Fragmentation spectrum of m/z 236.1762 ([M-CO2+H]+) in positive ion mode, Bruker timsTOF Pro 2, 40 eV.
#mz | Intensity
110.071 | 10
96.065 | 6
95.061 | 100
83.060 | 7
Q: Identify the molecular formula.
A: C14H21N3O3
Q: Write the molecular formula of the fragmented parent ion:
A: C13H22N3O+
Q: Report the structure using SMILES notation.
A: OC(=O)C(NC(=O)C1CC1C(C)(C)C)c1ccnn1C
Q: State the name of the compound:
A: rac-2-{[(1R,2R)-2-tert-butylcyclopropyl]formamido}-2-(1-methyl-1H-pyrazol-5-yl)acetic acid
